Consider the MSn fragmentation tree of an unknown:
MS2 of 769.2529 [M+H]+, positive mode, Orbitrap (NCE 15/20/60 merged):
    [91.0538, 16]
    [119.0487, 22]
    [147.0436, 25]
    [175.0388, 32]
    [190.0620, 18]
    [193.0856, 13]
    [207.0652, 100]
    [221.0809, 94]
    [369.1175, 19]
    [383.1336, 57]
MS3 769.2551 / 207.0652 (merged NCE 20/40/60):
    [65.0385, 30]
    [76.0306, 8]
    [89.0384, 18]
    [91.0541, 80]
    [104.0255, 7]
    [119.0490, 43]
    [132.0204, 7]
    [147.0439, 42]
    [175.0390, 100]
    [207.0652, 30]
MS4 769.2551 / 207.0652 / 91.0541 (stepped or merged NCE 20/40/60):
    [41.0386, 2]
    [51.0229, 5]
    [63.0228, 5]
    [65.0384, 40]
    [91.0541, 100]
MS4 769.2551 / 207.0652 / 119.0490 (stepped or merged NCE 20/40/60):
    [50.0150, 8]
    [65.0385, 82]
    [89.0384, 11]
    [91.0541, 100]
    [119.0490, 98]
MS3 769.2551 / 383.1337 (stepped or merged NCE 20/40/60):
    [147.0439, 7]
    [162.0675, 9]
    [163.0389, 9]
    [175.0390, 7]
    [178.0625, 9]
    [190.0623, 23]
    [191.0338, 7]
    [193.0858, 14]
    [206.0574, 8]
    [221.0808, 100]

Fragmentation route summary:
C35H45O19+, minus C24H34O15 gives C11H11O4+, minus C4H4O4 gives C7H7+
C35H45O19+, minus C24H34O15 gives C11H11O4+, minus C3H4O3 gives C8H7O+
C35H45O19+, minus C17H22O10 gives C18H23O9+
{"formula": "C35H44O19", "np_class": "Shikimates and Phenylpropanoids; Lignans", "smiles": "COc1cc(C=CC(=O)OCC2OC(OC3(CO)OC(CO)C(O)C3OC(=O)C=Cc3cc(OC)c(OC)c(OC)c3)C(O)C(O)C2O)cc(OC)c1O", "name": "Tenuifoliside C", "main_family": "Polygalaceae"}
